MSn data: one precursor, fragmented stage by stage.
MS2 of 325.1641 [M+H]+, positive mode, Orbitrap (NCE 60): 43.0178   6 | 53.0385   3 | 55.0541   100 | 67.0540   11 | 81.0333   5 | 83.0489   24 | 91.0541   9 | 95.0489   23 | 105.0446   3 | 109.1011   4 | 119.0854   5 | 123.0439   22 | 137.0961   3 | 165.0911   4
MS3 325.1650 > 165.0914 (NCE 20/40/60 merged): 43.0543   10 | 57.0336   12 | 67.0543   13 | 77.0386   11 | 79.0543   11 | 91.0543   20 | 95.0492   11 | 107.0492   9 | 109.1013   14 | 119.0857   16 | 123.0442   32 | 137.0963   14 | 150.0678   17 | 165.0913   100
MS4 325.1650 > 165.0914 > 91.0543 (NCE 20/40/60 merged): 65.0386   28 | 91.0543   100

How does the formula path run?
C17H25O6+ -(C7H12O4)-> C10H13O2+ -(C3H6O2)-> C7H7+
{"formula": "C17H24O6", "class": "Lipids and lipid-like molecules > Prenol lipids > Monoterpenoids", "np_class": "Terpenoids > Sesquiterpenoids > Germacrane sesquiterpenoids", "smiles": "CC=C(C)C(=O)OC1C=C(CO)C(=O)C(OC(C)=O)C1C(C)C", "main_genus": "Sphaeranthus"}
